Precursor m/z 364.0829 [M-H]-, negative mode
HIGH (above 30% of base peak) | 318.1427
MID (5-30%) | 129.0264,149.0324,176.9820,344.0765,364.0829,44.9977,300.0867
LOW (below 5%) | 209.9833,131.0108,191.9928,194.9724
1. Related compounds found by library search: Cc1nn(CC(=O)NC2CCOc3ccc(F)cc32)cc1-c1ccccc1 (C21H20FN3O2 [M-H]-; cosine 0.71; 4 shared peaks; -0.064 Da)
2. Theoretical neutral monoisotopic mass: 365.0909
3. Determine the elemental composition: C15H18F3NO4S
4. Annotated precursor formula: C15H17F3NO4S-
5. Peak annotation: 344.0765 C15H16F2NO4S-; 300.0867 C14H16F2NO2S-; 131.0108 C6H2F3-; 44.9977 CHO2-
6. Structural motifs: carboxylic acid, sulfonamide, benzene ring, piperidine, aryl fluoride
7. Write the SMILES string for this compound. Fc1ccc(S(=O)(=O)N2CCCC(C(C)CC(=O)O)C2)c(F)c1F
8. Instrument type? Orbitrap ID-X
9. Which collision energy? NCE 30
